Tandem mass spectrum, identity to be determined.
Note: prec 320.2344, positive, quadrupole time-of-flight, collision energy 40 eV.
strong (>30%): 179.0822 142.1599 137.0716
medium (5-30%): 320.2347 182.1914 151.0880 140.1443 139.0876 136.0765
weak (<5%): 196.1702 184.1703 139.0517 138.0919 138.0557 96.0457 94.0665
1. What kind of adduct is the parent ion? [M+H]+
2. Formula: C18H29N3O2
3. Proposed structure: Cc1nc(=O)[nH]c(C)c1CCC(=O)N1CCC(C(C)(C)C)CC1
4. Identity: 5-[3-(4-tert-butylpiperidin-1-yl)-3-oxopropyl]-4,6-dimethyl-1,2-dihydropyrimidin-2-one
